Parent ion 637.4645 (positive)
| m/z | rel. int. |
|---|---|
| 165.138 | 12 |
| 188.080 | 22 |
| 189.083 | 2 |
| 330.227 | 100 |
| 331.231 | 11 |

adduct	[2M+Na]+
formula	C16H29N5O
groups	tertiary amine; urea; pyrrolidine; pyrazole
smiles	CCN(CC)C1CCN(C(=O)NCc2ccn(C(C)C)n2)C1
instrument	Bruker timsTOF Pro 2
collision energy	60 eV
ccs	257.6
